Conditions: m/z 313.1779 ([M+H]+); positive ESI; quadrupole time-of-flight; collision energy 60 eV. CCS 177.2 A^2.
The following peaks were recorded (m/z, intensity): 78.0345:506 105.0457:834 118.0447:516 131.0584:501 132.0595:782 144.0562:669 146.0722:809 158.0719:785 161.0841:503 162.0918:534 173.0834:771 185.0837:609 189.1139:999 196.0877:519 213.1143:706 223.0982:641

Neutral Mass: 312.1699
Precursor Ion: C16H21N6O+
Fragments: 189.1139 C10H13N4+; 173.0834 C9H9N4+; 158.0719 C9H8N3+; 146.0722 C8H8N3+; 105.0457 C6H5N2+
Formula: C16H20N6O
Rdbe: 10
Groups: aniline nitrogen; nitrile; pyrrolidine
Smiles: CCc1nnc(N2CCC(c3nc(C)no3)C2)c(C#N)c1CC
